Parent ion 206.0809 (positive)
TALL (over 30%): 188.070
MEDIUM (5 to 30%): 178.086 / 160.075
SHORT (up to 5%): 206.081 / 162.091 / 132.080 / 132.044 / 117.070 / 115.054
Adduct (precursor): [M+H]+. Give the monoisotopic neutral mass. 205.0739. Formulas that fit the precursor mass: C11H11NO3 (-1.3 ppm), C6H12ClN5O (+2.9 ppm), C5H12N5O2P (+3.7 ppm); 4 CHNOPSFCl formulas within 5 ppm. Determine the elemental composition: C11H11NO3. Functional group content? carboxylic acid; lactam; benzene ring. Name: 3-(2-oxopyrrolidin-1-yl)benzoic acid. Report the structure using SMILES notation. O=C(O)c1cccc(N2CCCC2=O)c1. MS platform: Orbitrap ID-X. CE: 30% (normalized).
